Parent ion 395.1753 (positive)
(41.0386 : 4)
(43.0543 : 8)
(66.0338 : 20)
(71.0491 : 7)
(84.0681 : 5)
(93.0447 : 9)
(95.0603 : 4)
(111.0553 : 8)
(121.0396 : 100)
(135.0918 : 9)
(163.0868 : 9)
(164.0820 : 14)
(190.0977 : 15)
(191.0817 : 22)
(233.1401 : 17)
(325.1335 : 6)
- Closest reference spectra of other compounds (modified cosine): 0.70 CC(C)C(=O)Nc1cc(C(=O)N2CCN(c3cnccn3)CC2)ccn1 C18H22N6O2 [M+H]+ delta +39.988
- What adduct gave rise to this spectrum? [M+H]+
- Which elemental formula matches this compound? C18H26N4O4S
- Proposed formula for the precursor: C18H27N4O4S+
- Main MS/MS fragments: 233.1401 C12H17N4O+; 191.0817 C10H11N2O2+; 190.0977 C10H12N3O+; 121.0396 C6H5N2O+; 66.0338 C4H4N+
- Inferred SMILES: c1cnc(NC(=O)C(C)C)cc1C(=O)N1CCN(C2CCS(=O)(=O)C2)CC1
- MS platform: Orbitrap ID-X
- Energy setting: 60% (normalized)
